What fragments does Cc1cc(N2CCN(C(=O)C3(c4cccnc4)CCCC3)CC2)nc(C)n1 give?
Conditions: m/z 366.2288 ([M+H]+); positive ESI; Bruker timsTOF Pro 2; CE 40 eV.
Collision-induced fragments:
abundant (30-100%): [146.097 [C10H12N+]]
less abundant (5-30%): [92.050 [C6H6N+] 118.066 [C8H8N+] 193.145 [C10H17N4+] 366.228 [C21H28N5O+]]
low abundance (0-5%): [137.096 [C9H13O+] 150.104 [C8H12N3+]]
